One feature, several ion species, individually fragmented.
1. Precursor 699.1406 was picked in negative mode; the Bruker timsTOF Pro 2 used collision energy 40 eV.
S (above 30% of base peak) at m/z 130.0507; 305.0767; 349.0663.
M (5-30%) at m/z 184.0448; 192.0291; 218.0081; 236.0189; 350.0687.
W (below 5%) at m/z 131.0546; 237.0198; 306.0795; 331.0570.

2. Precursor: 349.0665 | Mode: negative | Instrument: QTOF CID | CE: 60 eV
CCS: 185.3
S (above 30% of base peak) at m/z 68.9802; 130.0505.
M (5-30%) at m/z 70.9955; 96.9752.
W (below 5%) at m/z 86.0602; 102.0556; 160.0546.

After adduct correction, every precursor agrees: 350.0739 from 699.1406 as [2M-H]-, 350.0738 from 349.0665 as [M-H]-.
formula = C16H15FN2O4S
fragments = from the [M-H]- precursor, 130.0505 C5H8NO3-, 68.9802 C3HS-
smiles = C(C(=O)N1CCOCC1C(=O)O)c1csc(-c2cccc(F)c2)n1
name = 4-{2-[2-(3-fluorophenyl)-1,3-thiazol-4-yl]acetyl}morpholine-3-carboxylic acid
